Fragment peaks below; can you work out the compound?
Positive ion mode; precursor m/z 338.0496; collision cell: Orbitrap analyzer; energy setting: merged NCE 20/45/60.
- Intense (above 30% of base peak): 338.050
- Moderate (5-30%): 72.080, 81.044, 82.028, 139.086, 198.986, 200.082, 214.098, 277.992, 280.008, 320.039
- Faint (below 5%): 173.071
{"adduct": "[M+H]+", "formula": "C14H16BrN3O2", "smiles": "CC(O)CN(C)c1cc(Oc2ccccc2Br)ncn1"}
